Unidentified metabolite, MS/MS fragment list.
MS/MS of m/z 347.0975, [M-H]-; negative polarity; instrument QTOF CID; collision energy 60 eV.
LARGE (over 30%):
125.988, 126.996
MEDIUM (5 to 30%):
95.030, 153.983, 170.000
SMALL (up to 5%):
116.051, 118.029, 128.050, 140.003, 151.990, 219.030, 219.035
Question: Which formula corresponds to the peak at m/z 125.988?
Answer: C6H3ClO-
Question: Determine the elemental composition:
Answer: C18H18ClFN2O2
Question: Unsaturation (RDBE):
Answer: 10
Question: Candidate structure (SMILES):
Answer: O=C(c1cc(Cl)ccc1O)N1CCN(Cc2ccccc2F)CC1
